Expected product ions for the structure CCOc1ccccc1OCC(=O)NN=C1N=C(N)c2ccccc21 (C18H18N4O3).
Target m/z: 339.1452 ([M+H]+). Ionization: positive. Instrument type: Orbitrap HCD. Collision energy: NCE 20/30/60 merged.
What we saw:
<m_z>95.0490 129.0447 132.0681 144.0557 145.0635 146.0713 151.0753 158.0712 159.0791 160.0744 161.0821 173.0822 185.0584 201.0770 202.0849 339.1448</m_z>
<height>16 37 7 14 36 15 11 38 24 21 36 68 9 21 11 100</height>
